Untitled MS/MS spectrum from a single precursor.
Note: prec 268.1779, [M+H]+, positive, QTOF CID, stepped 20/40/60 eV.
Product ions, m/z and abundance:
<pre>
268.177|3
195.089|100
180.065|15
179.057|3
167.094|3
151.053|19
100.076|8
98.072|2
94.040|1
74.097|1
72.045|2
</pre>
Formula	C12H21N5O2
Groups	methoxy; aniline nitrogen; urea; pyrimidine
Smiles	N(C)(C)c1ncnc(OC)c1NC(=O)N(CC)CC
